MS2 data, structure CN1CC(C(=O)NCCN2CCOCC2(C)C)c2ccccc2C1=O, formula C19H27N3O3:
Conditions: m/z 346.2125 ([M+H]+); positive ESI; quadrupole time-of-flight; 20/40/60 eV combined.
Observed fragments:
(89.0388) 6.1 / (116.1071) 2.5 / (117.0339) 4.1 / (131.0500) 2.6 / (132.0451) 3.1 / (142.1230) 3.8 / (145.0290) 14.1 / (160.0765) 6.3 / (188.0715) 100.0 / (231.1134) 6.6 / (303.1710) 6.9 / (346.2132) 86.9
Collision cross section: 175.6
